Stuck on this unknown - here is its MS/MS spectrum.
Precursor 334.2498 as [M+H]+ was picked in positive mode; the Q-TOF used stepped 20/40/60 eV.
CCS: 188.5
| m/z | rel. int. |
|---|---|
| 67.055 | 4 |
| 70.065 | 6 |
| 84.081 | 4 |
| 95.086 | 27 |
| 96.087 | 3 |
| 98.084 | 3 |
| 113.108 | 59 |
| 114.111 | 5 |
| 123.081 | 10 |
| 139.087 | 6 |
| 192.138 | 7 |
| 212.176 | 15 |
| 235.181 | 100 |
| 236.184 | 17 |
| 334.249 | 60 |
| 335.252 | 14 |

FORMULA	C19H31N3O2
GROUPS	amide; tertiary amine; piperazine; pyrrolidine
SMILES	CC(C(=O)N1CCCC1)N1CCN(C(=O)CC2=CCCCC2)CC1
